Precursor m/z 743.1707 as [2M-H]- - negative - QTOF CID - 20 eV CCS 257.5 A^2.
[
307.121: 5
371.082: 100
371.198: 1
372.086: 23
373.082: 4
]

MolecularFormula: C17H16N4O4S.
